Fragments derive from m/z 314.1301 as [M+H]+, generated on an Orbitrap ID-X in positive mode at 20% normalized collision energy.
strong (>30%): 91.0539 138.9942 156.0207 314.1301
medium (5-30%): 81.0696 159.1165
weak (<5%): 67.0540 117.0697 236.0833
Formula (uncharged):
C19H20ClNO
Compound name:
4-chloro-N-[(1-phenylcyclopentyl)methyl]benzamide
Give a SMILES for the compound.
O=C(NCC1(c2ccccc2)CCCC1)c1ccc(Cl)cc1
